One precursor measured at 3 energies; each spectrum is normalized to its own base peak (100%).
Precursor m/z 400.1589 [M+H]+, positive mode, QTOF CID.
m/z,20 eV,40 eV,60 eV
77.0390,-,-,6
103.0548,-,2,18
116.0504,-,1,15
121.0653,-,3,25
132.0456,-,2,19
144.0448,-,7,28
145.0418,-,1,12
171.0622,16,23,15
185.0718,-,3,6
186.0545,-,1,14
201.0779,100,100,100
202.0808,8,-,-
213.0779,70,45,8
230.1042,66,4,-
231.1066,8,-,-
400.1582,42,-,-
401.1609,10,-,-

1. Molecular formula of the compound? C20H19F2N5O2
2. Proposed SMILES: CC(NCc1nnc2n(C)c(=O)c3ccccc3n12)c1cccc(OC(F)F)c1
